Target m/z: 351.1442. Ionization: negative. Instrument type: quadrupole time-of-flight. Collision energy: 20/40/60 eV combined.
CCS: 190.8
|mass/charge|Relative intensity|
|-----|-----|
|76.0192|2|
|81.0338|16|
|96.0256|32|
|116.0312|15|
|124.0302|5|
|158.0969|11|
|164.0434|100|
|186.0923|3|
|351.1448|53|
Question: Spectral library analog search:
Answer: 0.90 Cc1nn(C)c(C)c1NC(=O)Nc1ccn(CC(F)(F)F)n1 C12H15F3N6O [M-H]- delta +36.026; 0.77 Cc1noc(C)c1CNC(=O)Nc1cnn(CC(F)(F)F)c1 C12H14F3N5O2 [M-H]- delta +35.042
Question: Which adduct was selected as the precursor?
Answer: [M-H]-
Question: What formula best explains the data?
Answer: C17H19F3N4O
Question: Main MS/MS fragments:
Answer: 186.0923 C12H12NO-, 164.0434 C5H5F3N3-, 158.0969 C11H12N-, 124.0302 C5H3FN3-, 116.0312 C5H4F2N-
Question: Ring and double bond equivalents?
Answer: 9
Question: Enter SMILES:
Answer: CC1(C)CC(NC(=O)Nc2ccn(CC(F)(F)F)n2)c2ccccc21
